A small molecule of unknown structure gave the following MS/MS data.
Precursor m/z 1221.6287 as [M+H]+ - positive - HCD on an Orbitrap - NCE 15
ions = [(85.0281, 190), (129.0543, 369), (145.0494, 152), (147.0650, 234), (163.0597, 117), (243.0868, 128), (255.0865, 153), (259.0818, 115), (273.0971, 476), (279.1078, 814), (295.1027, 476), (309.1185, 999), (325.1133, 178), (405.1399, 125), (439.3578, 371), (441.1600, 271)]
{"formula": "C59H96O26", "name": "Ciwujianoside A1", "smiles": "O(C1OCC(O)C(O)C1OC1OC(CO)C(O)C(O)C1O)C1CCC2(C)C(CCC3(C)C2CC=C2C4CC(C)(C)CCC4(C(=O)OC4OC(COC5OC(CO)C(OC6OC(C)C(O)C(O)C6O)C(O)C5O)C(O)C(O)C4O)CCC23C)C1(C)C", "reported_from": "Eleutherococcus senticosus, Anemone flaccida, Caulophyllum thalictroides"}
